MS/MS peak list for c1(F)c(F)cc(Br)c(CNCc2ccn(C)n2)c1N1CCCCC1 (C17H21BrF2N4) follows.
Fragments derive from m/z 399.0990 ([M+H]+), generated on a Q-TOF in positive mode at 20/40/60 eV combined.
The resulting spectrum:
288.020 100 C12H13BrF2N+
153.039 21
399.100 7 C17H22BrF2N4+
259.989 7 C10H9BrF2N+
231.958 6 C8H5BrF2N+
233.973 4 C8H7BrF2N+
180.063 3
166.047 2
Collision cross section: 178.2
